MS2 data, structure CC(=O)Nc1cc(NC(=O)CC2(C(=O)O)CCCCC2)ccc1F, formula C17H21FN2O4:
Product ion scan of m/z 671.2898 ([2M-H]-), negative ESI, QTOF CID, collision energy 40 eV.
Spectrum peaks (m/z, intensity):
335.1415 (100), 317.1304 (10)
